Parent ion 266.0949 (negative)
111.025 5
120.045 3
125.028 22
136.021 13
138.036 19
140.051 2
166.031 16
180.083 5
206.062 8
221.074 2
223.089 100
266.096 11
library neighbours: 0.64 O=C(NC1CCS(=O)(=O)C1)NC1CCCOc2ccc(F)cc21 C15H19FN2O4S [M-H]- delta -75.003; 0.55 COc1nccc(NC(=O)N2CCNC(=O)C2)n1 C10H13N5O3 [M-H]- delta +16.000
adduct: [M-H]-
candidate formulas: C13H18NO3P (-0.9 ppm), C12H14FN3O3 (+1.0 ppm), C8H13N9S (+2.7 ppm), C7H17N5O4S (+7.7 ppm), C10H14ClN7 (+8.4 ppm); 20 CHNOPSFCl formulas within 10 ppm
formula: C12H14FN3O3
fragments: 223.089 C11H12FN2O2-, 138.036 C7H5FNO-, 125.028 C6H4FNO-
smiles: CC1CN(CC(=O)NC(N)=O)c2cccc(F)c2O1
name: [2-(8-fluoro-2-methyl-3,4-dihydro-2H-1,4-benzoxazin-4-yl)acetyl]urea
instrument: Bruker timsTOF Pro 2
collision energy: stepped 20/40/60 eV
ccs: 160.6
